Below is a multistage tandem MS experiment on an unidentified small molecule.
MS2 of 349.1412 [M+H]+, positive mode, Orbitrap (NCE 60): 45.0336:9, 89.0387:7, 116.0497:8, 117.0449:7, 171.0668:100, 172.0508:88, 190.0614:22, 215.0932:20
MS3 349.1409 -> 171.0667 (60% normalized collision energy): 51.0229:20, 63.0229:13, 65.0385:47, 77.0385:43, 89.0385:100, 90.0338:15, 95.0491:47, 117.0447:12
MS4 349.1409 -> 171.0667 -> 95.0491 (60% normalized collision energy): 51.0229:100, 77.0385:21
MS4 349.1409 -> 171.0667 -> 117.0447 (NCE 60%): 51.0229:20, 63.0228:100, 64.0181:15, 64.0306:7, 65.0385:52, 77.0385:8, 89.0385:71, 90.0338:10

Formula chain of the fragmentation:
C18H17N6O2+ -(C9H10N2O2)-> C9H7N4+ -(C2H2N2)-> C7H5N2+
- State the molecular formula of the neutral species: C18H16N6O2
- Write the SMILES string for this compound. O=C(NCCn1cc(-c2ccco2)cn1)c1cnn(-c2ccccc2)n1
